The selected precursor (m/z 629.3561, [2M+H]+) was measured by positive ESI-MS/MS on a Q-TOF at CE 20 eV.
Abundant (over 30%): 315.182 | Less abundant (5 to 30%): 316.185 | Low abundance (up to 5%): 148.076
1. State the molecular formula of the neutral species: C17H22N4O2
2. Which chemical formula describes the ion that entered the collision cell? C34H45N8O4+
3. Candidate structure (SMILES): CC(C)Cn1cc(NC(=O)C2NCCOc3ccccc32)cn1
